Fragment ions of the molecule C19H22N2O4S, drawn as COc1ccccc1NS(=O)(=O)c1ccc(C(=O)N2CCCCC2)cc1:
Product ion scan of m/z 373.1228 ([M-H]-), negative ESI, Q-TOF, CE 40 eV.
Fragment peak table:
low (0-5%) at m/z 358.099 [C18H18N2O4S-].
mid (5-30%) at m/z 373.122 [C19H21N2O4S-]	357.089 [C18H17N2O4S-].
high (30-100%) at m/z 294.137	252.070 [C12H14NO3S-]	293.130	188.108 [C12H14NO-]	204.103.
Ion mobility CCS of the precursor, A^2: 190.7
